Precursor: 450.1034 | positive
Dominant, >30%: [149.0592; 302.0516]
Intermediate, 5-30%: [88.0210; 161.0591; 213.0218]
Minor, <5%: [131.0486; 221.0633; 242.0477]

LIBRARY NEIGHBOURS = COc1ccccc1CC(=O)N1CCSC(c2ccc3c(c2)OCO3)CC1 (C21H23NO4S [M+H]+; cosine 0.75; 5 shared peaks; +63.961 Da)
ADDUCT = [M+H]+
NEUTRAL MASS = 449.0967
CANDIDATE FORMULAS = C21H23NO6S2 (-1.2 ppm), C14H20FN7O5S2 (+2.2 ppm), C15H19ClF2N7O3P (+3.9 ppm); 156 CHNOPSFCl formulas within 5 ppm
FORMULA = C21H23NO6S2
SMILES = O=S(=O)(c1ccc2c(c1)OCCCO2)N1CCSC(c2ccc3c(c2)OCO3)CC1
INSTRUMENT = Orbitrap ID-X
COLLISION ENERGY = NCE 15%
